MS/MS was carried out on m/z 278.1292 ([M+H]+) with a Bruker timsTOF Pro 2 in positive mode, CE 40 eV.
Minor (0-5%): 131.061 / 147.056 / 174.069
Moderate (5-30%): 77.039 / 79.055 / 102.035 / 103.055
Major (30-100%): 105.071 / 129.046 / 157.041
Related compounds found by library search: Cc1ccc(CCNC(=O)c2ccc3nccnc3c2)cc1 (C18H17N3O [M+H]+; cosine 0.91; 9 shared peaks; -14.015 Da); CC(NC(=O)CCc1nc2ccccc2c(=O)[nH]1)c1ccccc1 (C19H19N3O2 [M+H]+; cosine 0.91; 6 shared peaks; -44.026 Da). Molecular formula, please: C17H15N3O. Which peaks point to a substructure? 77.039 = phenyl. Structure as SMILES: O=C(NCCc1ccccc1)c1ccc2nccnc2c1. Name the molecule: N-(2-phenylethyl)quinoxaline-6-carboxamide.
